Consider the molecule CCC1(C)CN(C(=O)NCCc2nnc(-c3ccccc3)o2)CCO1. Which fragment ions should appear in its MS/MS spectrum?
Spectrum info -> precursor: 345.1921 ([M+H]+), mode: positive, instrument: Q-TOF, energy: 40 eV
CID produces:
> 30 %: [216.077 [C11H10N3O2+] / 162.067 / 130.123 [C7H16NO+] / 173.072 [C10H9N2O+]]
5–30 %: [161.072 [C9H9N2O+] / 105.034 / 145.040 [C8H5N2O+] / 119.061 [C7H7N2+]]
